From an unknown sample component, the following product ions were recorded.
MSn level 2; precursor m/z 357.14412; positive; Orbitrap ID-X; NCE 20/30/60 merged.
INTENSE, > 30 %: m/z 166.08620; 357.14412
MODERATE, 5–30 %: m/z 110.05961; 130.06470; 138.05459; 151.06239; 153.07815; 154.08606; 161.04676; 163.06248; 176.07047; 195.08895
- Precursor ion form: [M+H]+
- So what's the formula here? C19H20N2O5
- Groups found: amide; lactam; methoxy; benzene ring
- Best-matching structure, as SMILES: COc1ccc(NC(=O)COc2cccc3c2CCNC3=O)c(OC)c1
